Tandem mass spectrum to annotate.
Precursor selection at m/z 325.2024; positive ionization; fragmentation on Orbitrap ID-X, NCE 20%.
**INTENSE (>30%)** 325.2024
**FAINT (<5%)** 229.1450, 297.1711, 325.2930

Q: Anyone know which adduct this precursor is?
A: [M+H]+
Q: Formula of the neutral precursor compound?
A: C19H24N4O
Q: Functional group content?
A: methoxy; aniline nitrogen; benzene ring; piperazine; pyrimidine
Q: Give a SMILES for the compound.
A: COc1cccc(N2CCN(c3cc(C4CCC4)ncn3)CC2)c1
